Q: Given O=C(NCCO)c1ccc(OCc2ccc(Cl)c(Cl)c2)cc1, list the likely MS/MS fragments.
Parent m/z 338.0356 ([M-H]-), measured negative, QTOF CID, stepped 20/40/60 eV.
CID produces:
92.0270|680,
120.0209|570,
136.0397|20,
148.0401|999,
149.0478|962,
179.0584|87,
251.0040|242,
338.0355|706
